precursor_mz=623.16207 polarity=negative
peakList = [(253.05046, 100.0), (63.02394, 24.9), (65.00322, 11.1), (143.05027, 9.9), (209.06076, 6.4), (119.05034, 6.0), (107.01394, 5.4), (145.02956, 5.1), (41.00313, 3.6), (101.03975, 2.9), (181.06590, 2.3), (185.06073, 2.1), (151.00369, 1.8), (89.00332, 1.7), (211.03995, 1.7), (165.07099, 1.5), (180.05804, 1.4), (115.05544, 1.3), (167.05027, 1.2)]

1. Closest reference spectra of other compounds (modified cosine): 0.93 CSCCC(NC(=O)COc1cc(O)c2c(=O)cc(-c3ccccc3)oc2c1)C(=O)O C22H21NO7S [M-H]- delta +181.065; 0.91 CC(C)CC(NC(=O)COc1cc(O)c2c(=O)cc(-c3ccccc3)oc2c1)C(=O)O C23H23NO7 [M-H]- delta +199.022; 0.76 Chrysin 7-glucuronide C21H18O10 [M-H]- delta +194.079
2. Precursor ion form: [M+HCOO]-
3. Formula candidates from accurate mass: C27H30O14 (+0.5 ppm), C24H25ClF6N6O2 (+1.2 ppm), C17H27F5N10O3S2 (+1.6 ppm); 394 CHNOPSFCl formulas within 5 ppm
4. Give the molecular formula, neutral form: C27H30O14
5. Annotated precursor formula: C28H31O16-
6. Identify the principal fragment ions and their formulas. 253.05046 C15H9O4-; 209.06076 C14H9O2-; 65.00322 C4HO-
7. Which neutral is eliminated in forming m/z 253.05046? C13H22O12
8. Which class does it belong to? Phenylpropanoids and polyketides > Flavonoids
9. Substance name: Chrysin 7-O-beta-gentiobioside
10. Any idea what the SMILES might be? O=c1cc(-c2ccccc2)oc2cc(OC3OC(COC4OC(CO)C(O)C(O)C4O)C(O)C(O)C3O)cc(O)c12
11. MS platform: Orbitrap ID-X, MSn scans merged into one pseudo-MS2
12. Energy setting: merged NCE 15/20/40/60
